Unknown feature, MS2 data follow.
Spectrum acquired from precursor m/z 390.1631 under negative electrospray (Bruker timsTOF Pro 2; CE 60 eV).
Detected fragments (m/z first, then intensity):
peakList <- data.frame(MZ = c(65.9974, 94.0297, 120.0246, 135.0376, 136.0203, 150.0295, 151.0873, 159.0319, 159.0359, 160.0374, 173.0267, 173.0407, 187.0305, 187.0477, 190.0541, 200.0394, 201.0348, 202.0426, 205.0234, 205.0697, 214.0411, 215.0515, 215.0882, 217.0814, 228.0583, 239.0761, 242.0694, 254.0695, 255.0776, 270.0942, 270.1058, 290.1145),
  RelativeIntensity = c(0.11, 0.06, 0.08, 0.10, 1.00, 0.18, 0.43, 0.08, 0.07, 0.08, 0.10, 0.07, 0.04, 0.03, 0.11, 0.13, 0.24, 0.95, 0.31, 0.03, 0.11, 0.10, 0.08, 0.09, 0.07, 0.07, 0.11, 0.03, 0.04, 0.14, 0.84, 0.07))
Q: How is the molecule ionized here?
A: [M-H]-
Q: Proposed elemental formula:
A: C20H23F2N3O3
Q: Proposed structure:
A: CC(C)(C)n1cc(C(=O)N2CCC(C(=O)O)CC2)c(-c2ccc(F)cc2F)n1
